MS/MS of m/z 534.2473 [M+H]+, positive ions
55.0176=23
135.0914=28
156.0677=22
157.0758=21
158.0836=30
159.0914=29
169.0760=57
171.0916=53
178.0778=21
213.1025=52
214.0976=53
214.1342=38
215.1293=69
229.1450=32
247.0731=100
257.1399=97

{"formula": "C30H30F3N5O", "fragments": "257.1399 C14H17N4O+; 229.1450 C13H17N4+; 215.1293 C12H15N4+; 213.1025 C13H13N2O+; 159.0914 C10H11N2+", "rdbe": "17", "smiles": "CNC(=O)CCc1cc(-c2ccc(-c3ccc(C(F)(F)F)cc3)cc2)nn1-c1ccc(N2CCNCC2)cc1", "name": "ILK-IN-2", "instrument": "Orbitrap ID-X", "collision_energy": "60% (normalized)"}
